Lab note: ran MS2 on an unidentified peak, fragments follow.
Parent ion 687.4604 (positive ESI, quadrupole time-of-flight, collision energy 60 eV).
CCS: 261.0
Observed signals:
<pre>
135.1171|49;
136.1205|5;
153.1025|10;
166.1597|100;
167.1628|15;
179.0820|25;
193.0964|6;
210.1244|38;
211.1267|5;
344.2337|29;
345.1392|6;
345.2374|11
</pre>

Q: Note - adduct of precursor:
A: [2M+H]+
Q: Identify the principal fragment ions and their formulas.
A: 344.2337 C20H30N3O2+, 210.1244 C10H16N3O2+, 193.0964 C10H13N2O2+, 179.0820 C9H11N2O2+, 166.1597 C11H20N+, 153.1025 C8H13N2O+, 135.1171 C10H15+
Q: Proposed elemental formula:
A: C20H29N3O2
Q: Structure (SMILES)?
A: CCc1c(C(=O)N(C)C2C3CC4CC(C3)CC2C4)[nH]c(C)c1C(N)=O
Q: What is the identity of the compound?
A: N2-(adamantan-2-yl)-3-ethyl-N2,5-dimethyl-1H-pyrrole-2,4-dicarboxamide
